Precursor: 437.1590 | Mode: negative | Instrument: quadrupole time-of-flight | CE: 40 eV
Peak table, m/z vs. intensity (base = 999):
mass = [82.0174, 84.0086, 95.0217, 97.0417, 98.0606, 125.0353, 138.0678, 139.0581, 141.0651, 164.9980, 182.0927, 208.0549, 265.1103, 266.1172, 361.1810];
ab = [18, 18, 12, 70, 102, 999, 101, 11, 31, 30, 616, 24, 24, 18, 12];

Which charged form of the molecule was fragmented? [M+HCOO]-. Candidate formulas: C14H26Cl2N8O (+0.3 ppm), C14H30FO9P (-0.9 ppm), C19H25ClN4O3 (-1.8 ppm), C11H27Cl2FN8O2 (-2.6 ppm), C22H26F2O2S (-3.5 ppm); 129 CHNOPSFCl formulas within 10 ppm. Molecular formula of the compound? C19H25ClN4O3. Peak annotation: 182.0927 C8H12N3O2-; 138.0678 C6H8N3O-; 125.0353 C5H5N2O2-; 98.0606 C5H8NO-; 97.0417 C4H5N2O-. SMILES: Cc1noc(C2CN(C(=O)NC(c3ccccc3Cl)C(C)C)CC(C)O2)n1.
